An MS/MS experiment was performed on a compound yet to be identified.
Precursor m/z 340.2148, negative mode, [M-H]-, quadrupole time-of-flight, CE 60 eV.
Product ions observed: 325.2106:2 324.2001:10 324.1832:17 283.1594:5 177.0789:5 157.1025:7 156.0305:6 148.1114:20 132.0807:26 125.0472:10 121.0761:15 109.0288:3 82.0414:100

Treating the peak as [M-H]- leaves a neutral of 340.2148 + 1.0073 = 341.2221 Da.
Accurate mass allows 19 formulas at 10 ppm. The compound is C19H27N5O (+1.5 ppm, 9 rings plus double bonds).
Can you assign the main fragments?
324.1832 C18H22N5O-, loss of CH4
157.1025 C12H13-, loss of C7H13N5O
132.0807 C9H10N-, loss of C10H16N4O
125.0472 C4H5N4O-, loss of C15H21N
82.0414 C3H4N3-, loss of C16H22N2O
Substructures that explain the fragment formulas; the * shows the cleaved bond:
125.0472 *NC(=O)c1n[nH]nc1C
82.0414 *c1n[nH]nc1C
Formula C19H27N5O - structure Cc1n[nH]nc1C(=O)NC1CCN(c2ccc(C(C)(C)C)cc2)CC1.
